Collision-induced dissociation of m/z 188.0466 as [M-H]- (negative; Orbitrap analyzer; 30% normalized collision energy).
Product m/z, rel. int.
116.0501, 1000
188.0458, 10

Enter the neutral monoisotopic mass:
189.0538
Predicted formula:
C9H7N3O2
What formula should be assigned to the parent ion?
C9H6N3O2-
Elucidated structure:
O=C(O)c1ccc(-n2ccnn2)cc1
Assigned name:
4-(1H-1,2,3-triazol-1-yl)benzoic acid
